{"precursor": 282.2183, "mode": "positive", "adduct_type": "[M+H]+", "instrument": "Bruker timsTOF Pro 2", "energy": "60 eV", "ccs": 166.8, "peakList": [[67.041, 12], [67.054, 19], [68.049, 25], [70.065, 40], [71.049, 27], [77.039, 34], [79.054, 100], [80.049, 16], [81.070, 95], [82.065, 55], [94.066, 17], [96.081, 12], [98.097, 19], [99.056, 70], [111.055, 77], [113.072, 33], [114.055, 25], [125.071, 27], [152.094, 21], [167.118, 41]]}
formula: C15H27N3O2
smiles: COC1CCN(C(=O)N2CCC3CCC(C2)N3C)CC1
